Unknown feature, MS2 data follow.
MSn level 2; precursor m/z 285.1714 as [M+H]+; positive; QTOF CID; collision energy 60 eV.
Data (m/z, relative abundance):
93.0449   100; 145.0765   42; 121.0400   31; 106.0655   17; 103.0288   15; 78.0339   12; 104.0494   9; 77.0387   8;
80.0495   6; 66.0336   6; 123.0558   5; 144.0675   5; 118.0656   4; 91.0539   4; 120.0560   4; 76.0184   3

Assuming [M+H]+, what neutral mass results? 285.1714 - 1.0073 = 284.1641 Da.
At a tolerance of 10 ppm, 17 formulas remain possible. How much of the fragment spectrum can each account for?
C16H20N4O +1.5 ppm, 86%
C13H21FN4O2 -2.6 ppm, 73%
C9H17FN10 +6.9 ppm, 81%
Record: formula C16H20N4O; mass accuracy +1.5 ppm; RDBE 9; chosen by fragment support.
Sub-formulas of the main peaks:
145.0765 C9H9N2+, loss of C7H12N2O
121.0400 C6H5N2O+, loss of C10H16N2
106.0655 C7H8N+, loss of C9H13N3O
103.0288 C6H3N2+, loss of C10H18N2O
93.0449 C5H5N2+, loss of C11H16N2O
Q: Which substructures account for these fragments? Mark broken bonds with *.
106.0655 *C(C)c1ccncc1
103.0288 *NC(*)c1ccncc1
93.0449 *Nc1ncccc1*
Taken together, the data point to 2-[(propan-2-yl)amino]-N-[1-(pyridin-4-yl)ethyl]pyridine-3-carboxamide (C16H20N4O; N(c1ncccc1C(=O)NC(C)c1ccncc1)C(C)C).
Stereoisomers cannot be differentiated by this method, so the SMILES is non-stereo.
